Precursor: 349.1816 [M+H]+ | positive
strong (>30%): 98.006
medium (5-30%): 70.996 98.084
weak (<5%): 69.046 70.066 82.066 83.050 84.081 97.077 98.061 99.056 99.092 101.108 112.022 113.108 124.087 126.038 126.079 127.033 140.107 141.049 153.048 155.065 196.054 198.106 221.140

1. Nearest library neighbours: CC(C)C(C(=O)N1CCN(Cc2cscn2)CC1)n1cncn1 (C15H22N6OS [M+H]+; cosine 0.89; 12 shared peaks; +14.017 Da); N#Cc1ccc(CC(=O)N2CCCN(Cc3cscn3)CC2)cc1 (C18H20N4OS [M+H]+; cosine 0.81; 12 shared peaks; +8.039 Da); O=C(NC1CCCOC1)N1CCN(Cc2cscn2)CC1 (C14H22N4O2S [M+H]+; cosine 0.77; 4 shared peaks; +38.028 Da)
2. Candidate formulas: C11H19F3N10 (-0.9 ppm), C21H21FN4 (-2.0 ppm), C16H30ClN2O2P (+2.8 ppm), C16H24N6OS (+3.1 ppm); 45 CHNOPSFCl formulas within 10 ppm
3. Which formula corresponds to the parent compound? C16H24N6OS
4. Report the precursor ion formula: C16H25N6OS+
5. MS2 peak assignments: 124.087 C6H10N3+, 98.084 C5H10N2+, 98.006 C4H4NS+, 97.077 C5H9N2+, 83.050 C5H7O+
6. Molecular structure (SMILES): c1ncnn1C(C(=O)N1CCCN(Cc2cscn2)CC1)C(C)C
7. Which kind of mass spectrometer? Bruker timsTOF Pro 2
8. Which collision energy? 60 eV
9. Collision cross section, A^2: 177.6
